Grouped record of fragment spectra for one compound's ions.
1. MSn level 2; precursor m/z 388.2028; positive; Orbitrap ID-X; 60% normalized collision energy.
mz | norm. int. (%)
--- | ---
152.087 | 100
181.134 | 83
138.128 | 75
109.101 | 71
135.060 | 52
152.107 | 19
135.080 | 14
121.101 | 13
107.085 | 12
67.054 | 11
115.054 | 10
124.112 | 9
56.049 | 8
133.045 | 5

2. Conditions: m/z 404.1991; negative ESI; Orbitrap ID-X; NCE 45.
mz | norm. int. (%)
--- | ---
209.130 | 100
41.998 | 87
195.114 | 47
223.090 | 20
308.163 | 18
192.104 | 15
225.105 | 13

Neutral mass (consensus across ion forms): 405.2061 from 388.2028 as [M+H-H2O]+, 405.2064 from 404.1991 as [M-H]-
- Give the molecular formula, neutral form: C21H28FN3O4
- Fragment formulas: from the [M-H]- precursor, 308.163 C15H22N3O4-; 223.090 C11H12FN2O2-; 209.130 C11H17N2O2-; 195.114 C10H15N2O2-; 41.998 CNO-
- Can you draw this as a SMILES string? CC1CC(C)CC2(C1)NC(=O)N(CC(=O)NC(C)C(O)c1ccc(F)cc1)C2=O
